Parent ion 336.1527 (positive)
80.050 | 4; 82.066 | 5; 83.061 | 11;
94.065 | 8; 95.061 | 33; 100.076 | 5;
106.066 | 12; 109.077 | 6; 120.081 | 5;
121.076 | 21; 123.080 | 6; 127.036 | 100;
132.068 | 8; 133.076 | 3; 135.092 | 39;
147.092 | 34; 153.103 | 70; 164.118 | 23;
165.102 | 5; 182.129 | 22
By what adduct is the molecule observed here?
[M+H]+
What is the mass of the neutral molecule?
335.1445
State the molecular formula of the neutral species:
C17H19F2N3O2
Give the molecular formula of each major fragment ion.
182.129 C9H16N3O+; 164.118 C9H14N3+; 147.092 C9H11N2+; 135.092 C8H11N2+; 127.036 C7H5F2+
Give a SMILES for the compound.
Cn1cc(C2CN(C(=O)Cc3cc(F)ccc3F)CC2CO)cn1
MS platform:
Bruker timsTOF Pro 2
Energy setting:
40 eV
CCS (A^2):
179.0
